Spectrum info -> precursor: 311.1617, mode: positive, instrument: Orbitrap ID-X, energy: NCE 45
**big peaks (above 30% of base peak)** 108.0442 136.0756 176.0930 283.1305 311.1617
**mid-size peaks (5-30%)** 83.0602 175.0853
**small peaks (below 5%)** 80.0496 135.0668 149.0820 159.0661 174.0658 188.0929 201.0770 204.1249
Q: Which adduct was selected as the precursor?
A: [M+H]+
Q: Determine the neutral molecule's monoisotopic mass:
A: 310.1542
Q: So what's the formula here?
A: C16H18N6O
Q: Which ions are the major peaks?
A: 283.1305 C14H15N6O+, 176.0930 C8H10N5+, 136.0756 C8H10NO+, 108.0442 C6H6NO+, 83.0602 C4H7N2+
Q: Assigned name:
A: N-[(6-ethoxypyridin-3-yl)methyl]-6-(2-methyl-1H-imidazol-1-yl)pyrimidin-4-amine
Q: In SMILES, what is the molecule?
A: CCOc1ccc(CNc2cc(-n3ccnc3C)ncn2)cn1
